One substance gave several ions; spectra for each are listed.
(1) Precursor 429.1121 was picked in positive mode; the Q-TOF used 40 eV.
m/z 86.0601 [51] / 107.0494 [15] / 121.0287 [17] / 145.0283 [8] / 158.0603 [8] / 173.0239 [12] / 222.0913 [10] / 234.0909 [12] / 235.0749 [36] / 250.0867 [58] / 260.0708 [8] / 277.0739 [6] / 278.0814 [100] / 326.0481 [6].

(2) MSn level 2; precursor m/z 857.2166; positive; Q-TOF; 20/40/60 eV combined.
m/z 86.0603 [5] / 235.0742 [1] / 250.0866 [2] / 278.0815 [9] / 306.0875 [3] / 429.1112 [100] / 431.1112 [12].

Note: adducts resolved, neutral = 428.1048 from 429.1121 as [M+H]+, 428.1047 from 857.2166 as [2M+H]+.
Q: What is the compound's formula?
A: C21H20N2O6S
Q: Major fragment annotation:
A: from the [2M+H]+ precursor, 429.1112 C21H21N2O6S+; 278.0815 C17H12NO3+; 86.0603 C4H8NO+
Q: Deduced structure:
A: c1(=O)cc(C(=O)Nc2ccc(C)c(S(=O)(=O)N3CCOCC3)c2)oc2ccccc12
Q: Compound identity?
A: N-[4-methyl-3-(morpholine-4-sulfonyl)phenyl]-4-oxo-4H-chromene-2-carboxamide
